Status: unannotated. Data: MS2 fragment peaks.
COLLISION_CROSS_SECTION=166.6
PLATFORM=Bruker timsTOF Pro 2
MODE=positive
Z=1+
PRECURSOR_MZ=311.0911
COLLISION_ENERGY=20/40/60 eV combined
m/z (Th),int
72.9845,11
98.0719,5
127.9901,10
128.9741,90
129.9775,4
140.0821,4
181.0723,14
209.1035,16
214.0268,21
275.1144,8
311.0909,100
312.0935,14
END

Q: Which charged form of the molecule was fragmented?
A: [M+H]+
Q: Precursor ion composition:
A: C13H16ClN4O3+
Q: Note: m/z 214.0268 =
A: C9H9ClNO3+
Q: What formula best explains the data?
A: C13H15ClN4O3
Q: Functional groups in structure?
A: amide; morpholine; furan; aryl chloride
Q: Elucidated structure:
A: CCn1cnnc1C1CN(C(=O)c2ccc(Cl)o2)CCO1
